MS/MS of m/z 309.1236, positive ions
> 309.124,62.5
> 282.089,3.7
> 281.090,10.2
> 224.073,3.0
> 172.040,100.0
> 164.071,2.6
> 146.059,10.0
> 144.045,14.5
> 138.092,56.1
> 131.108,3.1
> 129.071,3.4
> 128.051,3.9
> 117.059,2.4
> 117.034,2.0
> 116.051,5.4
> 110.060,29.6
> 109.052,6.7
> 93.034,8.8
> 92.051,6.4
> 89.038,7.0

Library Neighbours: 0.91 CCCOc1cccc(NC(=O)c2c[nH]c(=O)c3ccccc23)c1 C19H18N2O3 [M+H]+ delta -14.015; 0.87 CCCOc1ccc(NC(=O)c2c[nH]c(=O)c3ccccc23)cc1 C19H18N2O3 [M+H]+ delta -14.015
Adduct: [M+H]+
Neutral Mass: 308.1161
Candidate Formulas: C18H16N2O3 (+0.8 ppm), C12H21ClF4O2 (-1.0 ppm), C14H12N8O (+9.5 ppm); 43 CHNOPSFCl formulas within 10 ppm
Formula: C18H16N2O3
Fragments: 172.040 C10H6NO2+; 146.059 C9H8NO+; 144.045 C9H6NO+; 138.092 C8H12NO+; 110.060 C6H8NO+; 109.052 C6H7NO+; 93.034 C6H5O+; 89.038 C7H5+
Smiles: CCOc1cccc(NC(=O)c2c[nH]c(=O)c3ccccc23)c1
Instrument: Bruker timsTOF Pro 2
Collision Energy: stepped 20/40/60 eV
Ccs: 256.9
